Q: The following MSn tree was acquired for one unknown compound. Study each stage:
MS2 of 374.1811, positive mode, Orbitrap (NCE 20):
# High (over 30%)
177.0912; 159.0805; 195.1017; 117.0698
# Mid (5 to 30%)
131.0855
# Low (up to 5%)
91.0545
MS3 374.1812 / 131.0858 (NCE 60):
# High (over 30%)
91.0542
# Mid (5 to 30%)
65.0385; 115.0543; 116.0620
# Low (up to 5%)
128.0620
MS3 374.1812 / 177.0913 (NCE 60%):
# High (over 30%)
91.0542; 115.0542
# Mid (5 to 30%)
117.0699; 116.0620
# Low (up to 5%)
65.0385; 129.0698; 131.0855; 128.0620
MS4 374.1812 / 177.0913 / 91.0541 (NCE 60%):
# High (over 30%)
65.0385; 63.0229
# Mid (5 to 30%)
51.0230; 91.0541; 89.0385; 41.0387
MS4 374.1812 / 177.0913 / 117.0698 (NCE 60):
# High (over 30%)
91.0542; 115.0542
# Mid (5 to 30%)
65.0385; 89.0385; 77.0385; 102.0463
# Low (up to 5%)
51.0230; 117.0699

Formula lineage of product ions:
C17H28NO8+, minus C7H17NO8 gives C10H11+
C17H28NO8+, minus C6H15NO6 gives C11H13O2+, minus C4H6O2 gives C7H7+
C17H28NO8+, minus C6H15NO6 gives C11H13O2+, minus C2H4O2 gives C9H9+
{"adduct": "[M+NH4]+", "formula": "C17H24O8", "name": "(3R)-5-phenyl-3-[(2R,3R,4S,5S,6R)-3,4,5-trihydroxy-6-(hydroxymethyl)oxan-2-yl]oxypentanoic acid", "smiles": "O=C(O)CC(CCc1ccccc1)OC1OC(CO)C(O)C(O)C1O", "main_family": "Lamiaceae"}
